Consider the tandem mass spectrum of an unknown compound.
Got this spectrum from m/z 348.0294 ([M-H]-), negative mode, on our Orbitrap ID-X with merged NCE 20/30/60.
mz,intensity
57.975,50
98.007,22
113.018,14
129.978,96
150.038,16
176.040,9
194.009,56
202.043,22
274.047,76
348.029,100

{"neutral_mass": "349.0377", "precursor_ion": "C15H14N3OS3-", "fragments": "194.009 C9H8NS2-; 176.040 C9H8N2S-; 150.038 C8H8NS-; 129.978 C4H4NS2-; 98.007 C4H4NS-; 57.975 CNS-", "formula": "C15H15N3OS3", "rdbe": "10", "groups": "amide; nitrile; thioether; thiophene; thiazole", "smiles": "Cc1csc(SCC(=O)Nc2sc3c(c2C#N)CCCC3)n1"}
